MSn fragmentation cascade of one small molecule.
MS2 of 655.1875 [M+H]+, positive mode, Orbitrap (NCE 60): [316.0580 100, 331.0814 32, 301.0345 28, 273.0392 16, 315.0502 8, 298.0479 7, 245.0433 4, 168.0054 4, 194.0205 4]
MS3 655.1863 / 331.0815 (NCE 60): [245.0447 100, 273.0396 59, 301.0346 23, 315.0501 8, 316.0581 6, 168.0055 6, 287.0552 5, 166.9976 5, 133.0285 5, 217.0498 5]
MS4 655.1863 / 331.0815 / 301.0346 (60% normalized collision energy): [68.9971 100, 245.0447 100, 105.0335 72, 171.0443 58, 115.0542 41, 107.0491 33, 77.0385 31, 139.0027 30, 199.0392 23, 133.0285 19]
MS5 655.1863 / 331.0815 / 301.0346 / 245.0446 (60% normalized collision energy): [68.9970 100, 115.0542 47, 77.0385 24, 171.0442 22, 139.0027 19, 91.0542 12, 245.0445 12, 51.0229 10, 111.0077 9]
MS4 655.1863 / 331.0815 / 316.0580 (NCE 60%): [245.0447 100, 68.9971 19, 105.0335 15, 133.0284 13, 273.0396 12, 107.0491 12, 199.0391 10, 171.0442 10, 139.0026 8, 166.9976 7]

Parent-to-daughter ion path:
C29H35O17+, minus C12H20O10 gives C17H15O7+, minus C2H6 gives C15H9O7+, minus C2O2 gives C13H9O5+
C29H35O17+, minus C12H20O10 gives C17H15O7+, minus CH3 gives C16H12O7+
Q: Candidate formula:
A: C29H34O17
Q: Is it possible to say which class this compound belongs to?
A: Isoflavonoids / Isoflavonoid O-glycosides
Q: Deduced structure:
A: OC1C(COC2OC(CO)C(O)C(O)C2O)OC(Oc2ccc(-c3coc4cc(OC)c(O)c(OC)c4c3=O)cc2O)C(O)C1O
